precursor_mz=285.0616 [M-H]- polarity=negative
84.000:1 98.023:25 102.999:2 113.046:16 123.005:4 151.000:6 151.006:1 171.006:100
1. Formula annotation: C11H9F3N4O2
2. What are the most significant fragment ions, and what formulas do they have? 171.006 C8H2F3O-, 151.000 C8HF2O-, 123.005 C7HF2-, 113.046 C3H5N4O-
3. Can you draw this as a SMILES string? COc1nc(NC(=O)Cc2cc(F)c(F)cc2F)n[nH]1
4. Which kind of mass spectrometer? Bruker timsTOF Pro 2
5. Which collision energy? stepped 20/40/60 eV
6. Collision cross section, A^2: 156.5
